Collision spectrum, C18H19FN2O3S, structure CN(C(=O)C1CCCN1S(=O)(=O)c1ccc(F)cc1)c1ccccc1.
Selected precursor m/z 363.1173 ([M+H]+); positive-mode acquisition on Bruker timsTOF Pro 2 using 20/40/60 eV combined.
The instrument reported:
228.0496:100[C10H11FNO2S+] 95.0292:91[C6H4F+] 158.9917:53[C6H4FO2S+] 363.1173:8[C18H20FN2O3S+] 75.0227:6[C6H3+] 123.0356:6 230.0461:6 160.9883:3 74.0151:2[C6H2+]
